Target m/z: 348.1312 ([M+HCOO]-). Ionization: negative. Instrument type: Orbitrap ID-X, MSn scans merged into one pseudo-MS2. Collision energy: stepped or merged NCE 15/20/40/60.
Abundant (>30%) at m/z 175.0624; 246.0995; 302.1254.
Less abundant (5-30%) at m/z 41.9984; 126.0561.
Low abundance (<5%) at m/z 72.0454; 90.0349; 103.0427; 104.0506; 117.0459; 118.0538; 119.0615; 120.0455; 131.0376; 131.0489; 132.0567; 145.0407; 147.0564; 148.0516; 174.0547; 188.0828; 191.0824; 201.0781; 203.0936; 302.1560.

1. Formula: C14H17N5O3
2. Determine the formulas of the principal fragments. 302.1254 C14H16N5O3-, 246.0995 C11H12N5O2-, 175.0624 C8H7N4O-, 126.0561 C6H8NO2-, 41.9984 CNO-
3. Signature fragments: 41.9984 = cyanate
4. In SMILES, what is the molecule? CCC(=O)NC(C)C(=O)Nc1cccc(-c2n[nH]c(=O)[nH]2)c1
5. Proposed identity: N-[3-(5-oxo-4,5-dihydro-1H-1,2,4-triazol-3-yl)phenyl]-2-propanamidopropanamide
